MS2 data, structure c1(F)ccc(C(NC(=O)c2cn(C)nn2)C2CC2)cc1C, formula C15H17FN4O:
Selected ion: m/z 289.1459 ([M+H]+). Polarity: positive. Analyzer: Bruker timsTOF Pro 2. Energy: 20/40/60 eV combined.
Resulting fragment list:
tall, > 30 %: [163.0927 [C11H12F+], 123.0611 [C8H8F+]]
medium, 5–30 %: [148.0690 [C10H9F+], 135.0608 [C9H8F+], 128.0629, 147.0614 [C10H8F+], 133.0459 [C9H6F+], 103.0546 [C8H7+], 109.0451 [C7H6F+]]
short, ≤ 5 %: [161.0759 [C11H10F+], 146.0528 [C10H7F+], 192.0803, 143.0866, 127.0615 [C4H7N4O+]]
